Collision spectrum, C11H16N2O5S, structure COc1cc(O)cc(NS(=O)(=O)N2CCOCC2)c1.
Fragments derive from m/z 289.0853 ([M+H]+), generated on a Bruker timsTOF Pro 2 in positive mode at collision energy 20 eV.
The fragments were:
202.017 : 1000 (C7H8NO4S+); 139.063 : 550 (C7H9NO2+); 138.056 : 369 (C7H8NO2+); 88.077 : 194 (C4H10NO+); 289.086 : 121 (C11H17N2O5S+); 225.124 : 120; 110.061 : 78 (C6H8NO+); 111.045 : 55 (C6H7O2+); 108.045 : 47 (C6H6NO+); 86.060 : 32 (C4H8NO+); 184.007 : 28 (C7H6NO3S+)
CCS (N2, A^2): 163.4
